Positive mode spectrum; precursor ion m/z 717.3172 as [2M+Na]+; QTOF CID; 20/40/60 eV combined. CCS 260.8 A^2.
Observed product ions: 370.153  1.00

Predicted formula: C21H21N3O2.
